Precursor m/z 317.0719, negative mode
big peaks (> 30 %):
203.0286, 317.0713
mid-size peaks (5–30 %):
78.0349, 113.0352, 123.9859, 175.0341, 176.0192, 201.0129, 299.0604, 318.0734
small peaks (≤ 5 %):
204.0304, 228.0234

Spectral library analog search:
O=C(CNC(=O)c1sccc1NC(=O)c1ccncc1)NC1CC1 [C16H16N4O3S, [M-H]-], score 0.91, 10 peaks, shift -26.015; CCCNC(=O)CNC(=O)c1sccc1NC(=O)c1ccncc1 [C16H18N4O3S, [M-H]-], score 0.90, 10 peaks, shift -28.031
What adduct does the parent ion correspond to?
[M-H]-
Neutral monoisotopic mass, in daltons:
318.0787
Best-fit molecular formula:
C14H14N4O3S
Formula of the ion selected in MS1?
C14H13N4O3S-
Product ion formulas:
299.0604 C14H11N4O2S-; 203.0286 C10H7N2OS-; 201.0129 C10H5N2OS-; 175.0341 C9H7N2S-; 123.9859 C5H2NOS-; 113.0352 C4H5N2O2-; 78.0349 C5H4N-
Which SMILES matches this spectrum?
CC(NC(=O)c1sccc1NC(=O)c1ccncc1)C(N)=O
Which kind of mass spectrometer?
Bruker timsTOF Pro 2
Which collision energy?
20/40/60 eV combined
Collision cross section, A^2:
170.2
